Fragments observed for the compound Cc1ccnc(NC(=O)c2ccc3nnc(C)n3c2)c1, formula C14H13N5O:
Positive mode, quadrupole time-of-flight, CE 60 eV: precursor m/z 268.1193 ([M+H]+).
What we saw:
strong (>30%): 92.0499 93.0454
medium (5-30%): 64.0185 65.0390 66.0344 78.0342 91.0297 105.0452 109.0760 119.0255 119.0614 122.0713 134.0716 135.0565 145.0766
weak (<5%): 81.0448 132.0566 132.0673 172.0908 200.0820
CCS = 162.1
